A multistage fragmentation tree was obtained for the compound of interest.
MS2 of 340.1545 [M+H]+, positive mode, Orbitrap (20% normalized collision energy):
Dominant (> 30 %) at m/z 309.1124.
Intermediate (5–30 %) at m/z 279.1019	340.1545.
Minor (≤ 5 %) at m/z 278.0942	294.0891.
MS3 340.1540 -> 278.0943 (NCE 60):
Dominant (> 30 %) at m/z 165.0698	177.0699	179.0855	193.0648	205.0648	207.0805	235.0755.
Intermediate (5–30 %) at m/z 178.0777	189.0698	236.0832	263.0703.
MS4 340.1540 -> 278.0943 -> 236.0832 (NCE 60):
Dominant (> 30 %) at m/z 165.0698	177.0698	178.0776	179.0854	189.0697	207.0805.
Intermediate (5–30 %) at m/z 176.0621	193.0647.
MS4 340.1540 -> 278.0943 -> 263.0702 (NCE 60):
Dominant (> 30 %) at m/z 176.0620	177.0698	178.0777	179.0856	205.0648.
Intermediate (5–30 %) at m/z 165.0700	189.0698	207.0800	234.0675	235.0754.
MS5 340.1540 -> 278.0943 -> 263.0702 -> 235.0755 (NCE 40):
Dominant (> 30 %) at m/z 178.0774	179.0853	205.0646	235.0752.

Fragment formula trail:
C20H22NO4+ -(C2H8NO)-> C18H14O3+ -(C2H2O)-> C16H12O2+
C20H22NO4+ -(C2H8NO)-> C18H14O3+ -(CH3)-> C17H11O3+ -(CO)-> C16H11O2+
{"formula": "C20H21NO4", "class": "Alkaloids and derivatives > Aporphines", "smiles": "O(C)c1ccc2c(c1OC)CC1c3c(cc4c(c3-2)OCO4)CCN1C", "name": "Crebanine"}
